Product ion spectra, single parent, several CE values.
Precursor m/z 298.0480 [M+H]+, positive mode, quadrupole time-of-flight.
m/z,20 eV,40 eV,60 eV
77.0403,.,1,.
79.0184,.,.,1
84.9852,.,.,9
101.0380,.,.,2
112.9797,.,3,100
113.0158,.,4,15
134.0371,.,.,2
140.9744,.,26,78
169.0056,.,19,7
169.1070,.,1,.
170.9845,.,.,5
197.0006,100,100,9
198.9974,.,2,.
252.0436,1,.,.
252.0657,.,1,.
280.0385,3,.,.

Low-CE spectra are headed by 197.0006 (C9H6ClO3+); high-CE spectra are headed by 112.9797 (C5H2ClO+).
1. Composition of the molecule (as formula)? C13H12ClNO5
2. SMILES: O=C(NC1(C(=O)O)CC1)c1cc(Cl)c2c(c1)OCCO2
